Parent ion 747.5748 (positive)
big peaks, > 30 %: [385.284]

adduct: [2M+Na]+
formula: C22H38N2O2
instrument: Bruker timsTOF Pro 2
collision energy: 60 eV
ccs: 275.3
